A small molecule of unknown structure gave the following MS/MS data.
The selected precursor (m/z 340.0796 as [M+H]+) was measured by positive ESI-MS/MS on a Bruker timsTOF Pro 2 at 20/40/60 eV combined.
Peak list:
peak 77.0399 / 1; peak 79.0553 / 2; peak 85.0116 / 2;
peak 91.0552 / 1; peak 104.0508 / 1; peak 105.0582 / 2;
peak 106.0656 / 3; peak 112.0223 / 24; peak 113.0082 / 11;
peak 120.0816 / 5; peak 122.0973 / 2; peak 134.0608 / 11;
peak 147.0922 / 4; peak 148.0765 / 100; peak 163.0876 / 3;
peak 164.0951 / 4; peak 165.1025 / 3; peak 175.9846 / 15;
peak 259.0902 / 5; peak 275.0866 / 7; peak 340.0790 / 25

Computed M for [M+H]+: 340.0796 - 1.0073 = 339.0723
Accurate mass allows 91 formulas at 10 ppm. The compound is C14H17N3O3S2 (+3.5 ppm, 8 rings plus double bonds).
Fragment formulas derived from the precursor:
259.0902 C14H15N2OS+, loss of H3NO2S
175.9846 C5H6NO2S2+, loss of C9H12N2O
164.0951 C9H12N2O+, loss of C5H6NO2S2
148.0765 C9H10NO+, loss of C5H8N2O2S2
134.0608 C8H8NO+, loss of C6H10N2O2S2
120.0816 C8H10N+, loss of C6H8N2O3S2
112.0223 C5H6NS+, loss of C9H12N2O3S
Structural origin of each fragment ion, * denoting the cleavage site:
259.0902 *c1ccc(CNC(=O)c2ccc(N(C)C)cc2)s1
175.9846 *Cc1ccc(S(N)(=O)=O)s1
164.0951 *NC(=O)c1ccc(N(C)C)cc1
148.0765 *C(=O)c1ccc(N(C)C)cc1
Candidate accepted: CN(C)c1ccc(C(=O)NCc2ccc(S(N)(=O)=O)s2)cc1, C14H17N3O3S2.
